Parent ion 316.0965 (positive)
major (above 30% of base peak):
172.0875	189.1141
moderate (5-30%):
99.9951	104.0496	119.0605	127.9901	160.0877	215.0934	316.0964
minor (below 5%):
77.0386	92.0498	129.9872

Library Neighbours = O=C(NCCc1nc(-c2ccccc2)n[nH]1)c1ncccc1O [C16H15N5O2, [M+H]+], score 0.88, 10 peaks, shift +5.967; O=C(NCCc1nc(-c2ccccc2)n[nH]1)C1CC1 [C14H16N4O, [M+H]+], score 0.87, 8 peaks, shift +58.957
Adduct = [M+H]+
Candidate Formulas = C18H15F2NS (-0.3 ppm), C15H14ClN5O (+1.7 ppm), C10H19F2N3O2S2 (+1.7 ppm), C14H19Cl2N3O (-4.1 ppm), C12H14FN3O6 (+8.1 ppm); 56 CHNOPSFCl formulas within 10 ppm
Formula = C15H14ClN5O
Fragments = 189.1141 C10H13N4+, 172.0875 C10H10N3+, 160.0877 C9H10N3+
Smiles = O=C(NCCc1nc(-c2ccccc2)n[nH]1)c1cc(Cl)c[nH]1
Instrument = Bruker timsTOF Pro 2
Collision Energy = stepped 20/40/60 eV
Ccs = 175.8
